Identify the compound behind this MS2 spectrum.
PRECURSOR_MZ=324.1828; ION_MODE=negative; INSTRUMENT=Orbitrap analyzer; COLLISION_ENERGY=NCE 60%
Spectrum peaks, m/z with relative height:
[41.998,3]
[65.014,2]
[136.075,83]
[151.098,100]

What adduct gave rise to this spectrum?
[M-H]-
PRECURSOR_FORMULA:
C18H22N5O-
What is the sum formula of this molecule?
C18H23N5O
Compute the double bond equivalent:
10
Proposed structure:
Cc1cc(NC(=O)NC2Cc3ccccc3C2C)c(N(C)C)nn1
Putative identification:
rac-1-[3-(dimethylamino)-6-methylpyridazin-4-yl]-3-[(1R,2S)-1-methyl-2,3-dihydro-1H-inden-2-yl]urea
